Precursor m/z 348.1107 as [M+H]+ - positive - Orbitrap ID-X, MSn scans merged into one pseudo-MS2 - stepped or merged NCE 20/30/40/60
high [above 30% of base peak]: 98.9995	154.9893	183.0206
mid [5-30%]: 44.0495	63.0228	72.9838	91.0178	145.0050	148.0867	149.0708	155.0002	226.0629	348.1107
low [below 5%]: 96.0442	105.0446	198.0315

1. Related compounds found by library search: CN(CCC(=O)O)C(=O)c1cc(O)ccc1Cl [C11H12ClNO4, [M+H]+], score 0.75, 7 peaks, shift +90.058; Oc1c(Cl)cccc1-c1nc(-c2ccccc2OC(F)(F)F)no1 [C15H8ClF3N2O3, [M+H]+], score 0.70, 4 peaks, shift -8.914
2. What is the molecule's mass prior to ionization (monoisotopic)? 347.1037
3. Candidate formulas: C17H18ClN3O3 (-0.7 ppm), C9H22ClN5O5S (+1.2 ppm), C15H14FN5O4 (+1.3 ppm); 34 CHNOPSFCl formulas within 5 ppm
4. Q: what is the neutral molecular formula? C17H18ClN3O3
5. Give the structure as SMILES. CCOc1ccc(C(=O)NCCNC(=O)c2ccccn2)cc1Cl
